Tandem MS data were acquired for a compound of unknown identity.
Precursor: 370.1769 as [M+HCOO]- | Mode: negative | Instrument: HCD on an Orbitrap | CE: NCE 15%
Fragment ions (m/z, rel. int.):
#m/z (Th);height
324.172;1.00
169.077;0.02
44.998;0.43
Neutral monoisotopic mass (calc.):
325.1790
Identify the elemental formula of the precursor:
C20H24N3O4-
Which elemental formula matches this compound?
C19H23N3O2
Which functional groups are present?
amide, alcohol, benzene ring, pyrimidine
Which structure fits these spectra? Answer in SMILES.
Cc1nc(-c2ccccc2)ncc1C(=O)NC1CCC(CO)CC1
